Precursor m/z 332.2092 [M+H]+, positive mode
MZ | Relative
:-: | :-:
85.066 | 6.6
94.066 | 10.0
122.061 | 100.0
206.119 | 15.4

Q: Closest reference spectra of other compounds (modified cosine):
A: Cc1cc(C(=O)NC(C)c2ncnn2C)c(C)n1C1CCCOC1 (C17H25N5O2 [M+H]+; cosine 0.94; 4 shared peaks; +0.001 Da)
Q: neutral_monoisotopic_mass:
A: 331.2008
Q: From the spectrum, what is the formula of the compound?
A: C17H25N5O2
Q: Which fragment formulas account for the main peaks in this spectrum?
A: 206.119 C12H16NO2+, 122.061 C7H8NO+, 94.066 C6H8N+, 85.066 C5H9O+
Q: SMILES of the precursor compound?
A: Cc1nnc(C(C)NC(=O)c2cc(C)n(C3CCCOC3)c2C)[nH]1
Q: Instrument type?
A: Bruker timsTOF Pro 2
Q: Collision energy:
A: 60 eV
Q: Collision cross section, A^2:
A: 185.3
